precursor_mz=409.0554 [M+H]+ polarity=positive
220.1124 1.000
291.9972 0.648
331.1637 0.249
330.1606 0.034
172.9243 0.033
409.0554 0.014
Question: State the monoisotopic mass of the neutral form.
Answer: 408.0473
Question: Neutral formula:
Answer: C21H17BrN2O2
Question: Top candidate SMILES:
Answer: O=C(NCC(c1ccccc1)c1c[nH]c2ccccc12)c1ccc(Br)o1
Question: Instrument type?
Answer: Orbitrap ID-X
Question: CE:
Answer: NCE 15
